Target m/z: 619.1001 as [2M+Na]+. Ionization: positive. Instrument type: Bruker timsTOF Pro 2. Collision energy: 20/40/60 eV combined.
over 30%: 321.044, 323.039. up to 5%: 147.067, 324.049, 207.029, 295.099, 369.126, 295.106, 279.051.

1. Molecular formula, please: C13H15ClN2O2S
2. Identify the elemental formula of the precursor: C26H30Cl2N4NaO4S2+
3. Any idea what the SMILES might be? Cc1csc(C(=O)N2CC(NC(=O)C3CC3)C2)c1Cl
4. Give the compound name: N-[1-(3-chloro-4-methylthiophene-2-carbonyl)azetidin-3-yl]cyclopropanecarboxamide
